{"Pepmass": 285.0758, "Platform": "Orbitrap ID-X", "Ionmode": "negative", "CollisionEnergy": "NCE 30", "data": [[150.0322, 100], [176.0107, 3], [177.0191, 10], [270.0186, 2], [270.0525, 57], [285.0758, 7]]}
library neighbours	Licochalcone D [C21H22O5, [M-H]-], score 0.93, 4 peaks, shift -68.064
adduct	[M-H]-
candidate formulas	C9H17ClF2N4S (+0.1 ppm), C14H16F2O2S (-2.9 ppm), C16H14O5 (-3.7 ppm), C9H19O8P (+4.6 ppm); 21 CHNOPSFCl formulas within 5 ppm
formula	C16H14O5
np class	Shikimates and Phenylpropanoids > Flavonoids
name	Licochalcone B
smiles	c1(O)ccc(C(=O)C=Cc2ccc(O)c(O)c2OC)cc1
main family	Fabaceae
